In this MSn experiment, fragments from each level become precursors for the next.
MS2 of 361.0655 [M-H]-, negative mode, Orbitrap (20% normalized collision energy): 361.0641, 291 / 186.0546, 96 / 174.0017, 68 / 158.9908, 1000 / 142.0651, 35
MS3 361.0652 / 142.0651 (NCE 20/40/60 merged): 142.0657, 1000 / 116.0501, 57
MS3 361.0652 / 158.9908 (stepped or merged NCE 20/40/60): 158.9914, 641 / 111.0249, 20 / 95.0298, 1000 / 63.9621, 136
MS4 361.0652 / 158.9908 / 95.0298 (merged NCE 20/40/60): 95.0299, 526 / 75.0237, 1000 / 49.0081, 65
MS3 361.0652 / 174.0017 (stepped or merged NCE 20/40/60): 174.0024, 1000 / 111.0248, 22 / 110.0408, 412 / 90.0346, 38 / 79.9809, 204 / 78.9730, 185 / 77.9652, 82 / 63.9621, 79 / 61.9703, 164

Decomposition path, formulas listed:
C17H14FN2O4S-, minus C7H6FNO4S gives C10H8N-
1. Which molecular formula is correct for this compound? C17H15FN2O4S
2. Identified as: L-Tryptophan, N-((4-fluorophenyl)sulfonyl)-
3. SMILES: O=C(O)C(Cc1c[nH]c2ccccc12)NS(=O)(=O)c1ccc(F)cc1
